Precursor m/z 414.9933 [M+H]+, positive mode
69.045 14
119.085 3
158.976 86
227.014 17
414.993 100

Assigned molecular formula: C18H14Cl4N2O. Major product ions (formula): 227.014 C10H9Cl2N2+, 158.976 C7H5Cl2+, 69.045 C3H5N2+. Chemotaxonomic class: Benzylethers. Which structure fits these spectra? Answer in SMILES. Clc1ccc(COC(Cn2ccnc2)c2ccc(Cl)cc2Cl)c(Cl)c1. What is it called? Miconazole. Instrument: Orbitrap ID-X. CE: NCE 20%.
